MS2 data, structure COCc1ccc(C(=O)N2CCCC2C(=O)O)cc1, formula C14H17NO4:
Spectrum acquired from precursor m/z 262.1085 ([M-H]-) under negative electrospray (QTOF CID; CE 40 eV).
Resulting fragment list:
m=216.099 i=2 | m=190.087 i=6 C11H12NO2- | m=188.103 i=3 | m=188.072 i=79 C11H10NO2- | m=186.094 i=21 C12H12NO- | m=163.077 i=12 C10H11O2- | m=158.098 i=36 C11H12N- | m=158.061 i=9 C10H8NO- | m=157.052 i=14 | m=134.038 i=11 C8H6O2- | m=130.067 i=4 C9H8N- | m=129.069 i=3 | m=121.066 i=100 C8H9O- | m=116.050 i=4 C8H6N- | m=96.047 i=18 C5H6NO- | m=89.040 i=3 C7H5-
Ion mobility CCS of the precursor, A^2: 167.5
